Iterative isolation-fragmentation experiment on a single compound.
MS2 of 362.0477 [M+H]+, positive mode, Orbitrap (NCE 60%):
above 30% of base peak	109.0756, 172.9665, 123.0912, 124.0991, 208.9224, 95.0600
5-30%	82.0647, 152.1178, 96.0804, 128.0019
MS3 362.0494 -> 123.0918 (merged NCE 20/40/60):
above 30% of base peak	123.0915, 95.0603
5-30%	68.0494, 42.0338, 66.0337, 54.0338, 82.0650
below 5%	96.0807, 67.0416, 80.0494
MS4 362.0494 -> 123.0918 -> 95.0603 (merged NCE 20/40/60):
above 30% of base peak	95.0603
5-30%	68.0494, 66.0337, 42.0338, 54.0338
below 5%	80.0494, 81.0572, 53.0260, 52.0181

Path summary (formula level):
C14H18Cl2N3O2S+ -(C7H7Cl2NO2S)-> C7H11N2+ -(C2H4)-> C5H7N2+
formula: C14H17Cl2N3O2S
name: 2,5-dichloro-N-[(1-ethyl-5-methyl-1H-pyrazol-4-yl)methyl]-N-methylbenzenesulfonamide
smiles: c1(CN(C)S(=O)(=O)c2cc(Cl)ccc2Cl)cnn(CC)c1C
